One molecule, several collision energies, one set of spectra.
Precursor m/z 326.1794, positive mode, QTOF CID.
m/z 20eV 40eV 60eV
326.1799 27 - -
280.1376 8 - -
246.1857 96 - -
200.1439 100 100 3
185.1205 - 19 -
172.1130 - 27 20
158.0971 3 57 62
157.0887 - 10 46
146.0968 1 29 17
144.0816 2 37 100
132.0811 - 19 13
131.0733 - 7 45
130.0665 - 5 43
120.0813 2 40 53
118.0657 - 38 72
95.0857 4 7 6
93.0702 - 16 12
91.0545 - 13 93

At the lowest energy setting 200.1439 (C14H18N+) is the base peak; at the highest, 144.0816 (C10H10N+) is.
Adduct: [M+H]+
Fragments: 246.1857 C16H24NO+; 200.1439 C14H18N+; 185.1205 C13H15N+; 172.1130 C12H14N+; 158.0971 C11H12N+; 157.0887 C11H11N+; 146.0968 C10H12N+; 144.0816 C10H10N+
Formula: C17H27NO3S
Smiles: CCOC1CCC(CNc2ccccc2CS(C)(=O)=O)CC1
Name: N-[(4-ethoxycyclohexyl)methyl]-2-(methanesulfonylmethyl)aniline
